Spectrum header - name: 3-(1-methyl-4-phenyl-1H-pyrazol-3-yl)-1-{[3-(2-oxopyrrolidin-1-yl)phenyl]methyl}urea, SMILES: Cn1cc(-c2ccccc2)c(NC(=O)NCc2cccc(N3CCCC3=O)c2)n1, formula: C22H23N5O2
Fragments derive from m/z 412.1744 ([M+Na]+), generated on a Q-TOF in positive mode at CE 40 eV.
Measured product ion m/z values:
196.0847 <100>
202.0683 <3>
213.1013 <58>
239.0794 <54>
239.1177 <4>
412.1756 <61>
